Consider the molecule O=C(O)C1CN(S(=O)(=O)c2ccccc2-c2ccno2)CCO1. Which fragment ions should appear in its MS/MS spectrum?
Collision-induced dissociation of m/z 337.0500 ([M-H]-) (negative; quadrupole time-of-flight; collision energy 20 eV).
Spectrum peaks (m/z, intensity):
Abundant, >30%: 293.0597 [C13H13N2O4S-]. Less abundant, 5-30%: 130.0506 [C5H8NO3-]	337.0491 [C14H13N2O6S-]	181.9924	205.9917 [C9H4NO3S-]	252.0321 [C11H10NO4S-]	249.0345 [C11H9N2O3S-]. Low abundance, <5%: 185.0727.
Collision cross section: 233.3
